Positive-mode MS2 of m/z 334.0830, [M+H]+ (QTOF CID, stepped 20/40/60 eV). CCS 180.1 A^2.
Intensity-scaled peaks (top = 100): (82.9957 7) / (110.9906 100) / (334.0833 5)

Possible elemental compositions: C9H20ClN3O6S (-1.2 ppm), C16H13F2N3OS (+3.0 ppm), C10H16Cl2F3N5 (+6.7 ppm), C9H19NO10S (+8.3 ppm), C10H18F2NO7P (-9.5 ppm); 79 CHNOPSFCl formulas within 10 ppm. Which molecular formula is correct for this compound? C16H13F2N3OS. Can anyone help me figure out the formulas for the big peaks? 110.9906 C5H3OS+. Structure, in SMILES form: N#Cc1cc(F)c(N2CCN(C(=O)c3ccsc3)CC2)c(F)c1.
